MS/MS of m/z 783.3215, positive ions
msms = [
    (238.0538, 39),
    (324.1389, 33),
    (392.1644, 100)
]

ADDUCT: [2M+H]+
FORMULA: C19H25N3O4S
SMILES: Cc1ccc(S(=O)(=O)NC2CC2)cc1C(=O)N1CCN(C(=O)C2CC2)CC1
INSTRUMENT: Bruker timsTOF Pro 2
COLLISION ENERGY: 20/40/60 eV combined
CCS: 263.6
